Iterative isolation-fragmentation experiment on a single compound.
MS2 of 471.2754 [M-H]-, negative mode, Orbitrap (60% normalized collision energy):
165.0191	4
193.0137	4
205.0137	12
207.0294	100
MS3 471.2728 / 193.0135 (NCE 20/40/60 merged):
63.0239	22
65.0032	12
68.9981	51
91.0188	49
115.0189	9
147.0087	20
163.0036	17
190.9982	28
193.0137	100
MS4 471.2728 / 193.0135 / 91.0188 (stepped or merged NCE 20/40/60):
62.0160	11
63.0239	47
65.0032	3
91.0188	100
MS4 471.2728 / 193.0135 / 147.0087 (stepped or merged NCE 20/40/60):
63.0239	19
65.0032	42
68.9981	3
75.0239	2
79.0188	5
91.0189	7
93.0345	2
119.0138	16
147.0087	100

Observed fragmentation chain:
C28H39O6-, minus C19H34O gives C9H5O5-, minus CH2O2 gives C8H3O3-
Formula: C28H40O6
Class: Prenol lipids / Sesquiterpenoids
Smiles: CC(C)CC(c1c(O)c(C=O)c(O)c(C=O)c1O)C1(C)CCC2C1C1C(CCC2(C)O)C1(C)C
Main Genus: Eucalyptus
